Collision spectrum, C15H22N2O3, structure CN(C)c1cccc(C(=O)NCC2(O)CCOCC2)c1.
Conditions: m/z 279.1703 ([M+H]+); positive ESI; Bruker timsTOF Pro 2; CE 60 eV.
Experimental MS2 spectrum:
77.0403	22
79.0561	15
80.0517	2
91.0556	6
104.0502	3
105.0583	5
106.0662	100
118.0665	3
120.0819	41
134.0610	23
145.0765	7
148.0636	8
163.0874	24
